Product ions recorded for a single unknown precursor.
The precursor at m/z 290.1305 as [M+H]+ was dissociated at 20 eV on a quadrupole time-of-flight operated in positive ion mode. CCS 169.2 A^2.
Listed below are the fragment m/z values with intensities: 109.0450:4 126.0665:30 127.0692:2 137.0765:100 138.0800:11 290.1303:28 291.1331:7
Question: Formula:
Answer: C15H16FN3O2
Question: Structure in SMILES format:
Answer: Cc1cc(NC(=O)C(C)(C)c2ccc(F)cc2)nc(=O)[nH]1
